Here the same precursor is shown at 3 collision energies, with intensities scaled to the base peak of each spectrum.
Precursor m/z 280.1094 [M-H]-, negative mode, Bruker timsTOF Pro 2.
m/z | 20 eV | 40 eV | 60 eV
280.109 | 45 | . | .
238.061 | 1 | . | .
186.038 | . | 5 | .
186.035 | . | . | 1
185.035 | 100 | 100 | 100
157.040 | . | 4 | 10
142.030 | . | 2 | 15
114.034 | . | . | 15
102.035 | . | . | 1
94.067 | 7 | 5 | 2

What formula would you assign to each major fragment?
185.035 C10H5N2O2-; 142.030 C9H4NO-; 114.034 C8H4N-
Formula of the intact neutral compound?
C16H15N3O2
Annotated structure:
CC1CC(C#N)(C(=O)Nc2ccc3cc[nH]c(=O)c3c2)C1
